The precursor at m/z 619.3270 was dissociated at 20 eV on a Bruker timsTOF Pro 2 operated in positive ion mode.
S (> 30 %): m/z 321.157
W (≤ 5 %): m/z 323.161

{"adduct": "[2M+Na]+", "formula": "C18H22N2O2", "fragments": "321.157 C18H22N2NaO2+", "rdbe": "9"}
